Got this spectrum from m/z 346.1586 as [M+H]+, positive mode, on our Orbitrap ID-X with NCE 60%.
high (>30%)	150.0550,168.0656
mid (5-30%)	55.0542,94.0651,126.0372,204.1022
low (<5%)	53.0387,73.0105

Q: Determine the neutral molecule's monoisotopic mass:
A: 345.1511
Q: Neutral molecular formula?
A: C18H23N3O2S
Q: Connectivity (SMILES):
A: Cc1nc(CCNC(=O)c2c(C)cc(C)n(CC3CC3)c2=O)cs1
